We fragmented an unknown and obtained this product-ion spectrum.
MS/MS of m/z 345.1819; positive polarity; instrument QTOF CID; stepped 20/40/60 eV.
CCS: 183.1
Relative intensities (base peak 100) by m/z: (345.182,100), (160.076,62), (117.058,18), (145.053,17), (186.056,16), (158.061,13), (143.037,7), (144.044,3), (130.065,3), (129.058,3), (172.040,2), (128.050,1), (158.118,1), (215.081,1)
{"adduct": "[M+H]+", "formula": "C19H24N2O4", "smiles": "COCC1CN(C(=O)c2c(OC)cnc3ccccc23)CC(C)(C)O1", "name": "3-methoxy-4-[6-(methoxymethyl)-2,2-dimethylmorpholine-4-carbonyl]quinoline"}
